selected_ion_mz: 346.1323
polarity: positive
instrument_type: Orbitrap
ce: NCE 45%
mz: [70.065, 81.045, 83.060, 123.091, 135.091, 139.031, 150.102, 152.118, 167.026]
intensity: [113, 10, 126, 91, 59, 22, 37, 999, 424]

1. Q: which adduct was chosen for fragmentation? [M+H]+
2. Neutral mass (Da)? 345.1244
3. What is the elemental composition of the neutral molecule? C18H20ClN3O2
4. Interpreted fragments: 167.026 C9H8ClO+; 152.118 C8H14N3+; 150.102 C8H12N3+; 135.091 C8H11N2+; 123.091 C7H11N2+; 83.060 C4H7N2+; 70.065 C4H8N+
5. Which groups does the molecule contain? amide, benzene ring, piperidine, pyrazole, aryl chloride
6. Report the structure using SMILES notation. O=C(Cc1cc(Cl)cc2c1OCC2)N1CCCC(c2ccn[nH]2)C1
